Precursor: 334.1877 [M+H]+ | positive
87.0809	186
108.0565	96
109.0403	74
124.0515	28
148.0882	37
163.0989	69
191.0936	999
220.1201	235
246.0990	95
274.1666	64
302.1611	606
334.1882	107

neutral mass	333.1801
formula	C16H23N5O3
precursor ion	C16H24N5O3+
neutral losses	CH4O (methanol) to 302.1611
groups	amide; methoxy; imidazole
smiles	n1(C)cnc(-c2nnc(C3(C)CN(C(=O)C(C)(CC)OC)C3)o2)c1
instrument	Bruker timsTOF Pro 2
collision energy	stepped 20/40/60 eV
ccs	182.2
